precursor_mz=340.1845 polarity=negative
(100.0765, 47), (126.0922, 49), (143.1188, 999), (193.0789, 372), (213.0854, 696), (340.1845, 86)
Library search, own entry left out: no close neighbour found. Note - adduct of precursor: [M-H]-. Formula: C17H25F2N3O2. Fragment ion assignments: 213.0854 C10H11F2N2O-; 143.1188 C7H15N2O-; 126.0922 C7H12NO-; 100.0765 C5H10NO-. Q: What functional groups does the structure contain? amide; urea; benzene ring; aryl fluoride. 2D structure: CCC(NC(=O)NC(C)CC(=O)NC(C)C)c1cc(F)ccc1F. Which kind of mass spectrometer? Bruker timsTOF Pro 2. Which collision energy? 20 eV. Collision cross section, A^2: 181.8.
